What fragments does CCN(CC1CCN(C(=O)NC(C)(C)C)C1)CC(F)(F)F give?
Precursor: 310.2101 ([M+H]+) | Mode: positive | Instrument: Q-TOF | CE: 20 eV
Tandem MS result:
211.142/100
254.148/97
237.121/85
310.210/30
140.069/10
84.081/8
